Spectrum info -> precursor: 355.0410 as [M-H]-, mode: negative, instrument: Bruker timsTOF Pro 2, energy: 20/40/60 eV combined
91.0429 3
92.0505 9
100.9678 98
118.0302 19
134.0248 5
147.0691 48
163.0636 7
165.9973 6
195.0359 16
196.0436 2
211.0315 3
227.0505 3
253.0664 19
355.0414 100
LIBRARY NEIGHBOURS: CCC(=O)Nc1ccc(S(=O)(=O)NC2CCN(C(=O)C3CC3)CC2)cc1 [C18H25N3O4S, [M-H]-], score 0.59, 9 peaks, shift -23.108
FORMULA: C12H15F3N2O3S2
FRAGMENTS: 147.0691 C9H9NO-, 118.0302 C7H4NO-, 100.9678 CF3S-
GROUPS: amide; sulfonamide; thioether; benzene ring; trifluoromethyl
SMILES: CCC(=O)Nc1ccc(S(=O)(=O)NCCSC(F)(F)F)cc1
